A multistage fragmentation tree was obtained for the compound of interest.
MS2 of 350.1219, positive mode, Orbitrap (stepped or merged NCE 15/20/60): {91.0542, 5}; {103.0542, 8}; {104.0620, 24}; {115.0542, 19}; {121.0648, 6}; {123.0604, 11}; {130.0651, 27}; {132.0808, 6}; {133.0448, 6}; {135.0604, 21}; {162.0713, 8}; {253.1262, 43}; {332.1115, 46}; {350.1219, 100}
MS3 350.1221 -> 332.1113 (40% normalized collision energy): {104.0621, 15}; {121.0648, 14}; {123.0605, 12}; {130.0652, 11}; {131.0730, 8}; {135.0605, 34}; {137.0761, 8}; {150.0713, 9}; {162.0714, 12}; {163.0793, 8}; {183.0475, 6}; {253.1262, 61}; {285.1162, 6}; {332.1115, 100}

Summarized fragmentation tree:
C18H21FNO3S+ -(H2O)-> C18H19FNO2S+
{"adduct": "[M+H]+", "formula": "C18H20FNO3S", "smiles": "CS(=O)(=O)c1ccc(C(O)CN2CCc3ccc(F)cc3C2)cc1"}
